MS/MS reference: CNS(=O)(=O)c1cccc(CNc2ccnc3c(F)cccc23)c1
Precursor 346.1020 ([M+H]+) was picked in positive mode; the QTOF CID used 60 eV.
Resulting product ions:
S (> 30 %) | 91.0548 [C7H7+]
M (5–30 %) | 65.0396; 89.0393; 90.0468; 135.0488; 162.0596; 163.0670 [C9H8FN2+]; 251.0982 [C16H12FN2+]; 252.1056 [C16H13FN2+]
W (≤ 5 %) | 147.0487; 224.0830; 231.0925; 236.0746; 250.0906
